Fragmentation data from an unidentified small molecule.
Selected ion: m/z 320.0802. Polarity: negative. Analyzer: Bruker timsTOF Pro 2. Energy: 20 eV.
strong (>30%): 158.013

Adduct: [M-H]-
Formula: C15H16ClN3O3
Smiles: Cn1ncc(Cl)c1C(=O)NCC(C)(C(=O)O)c1ccccc1
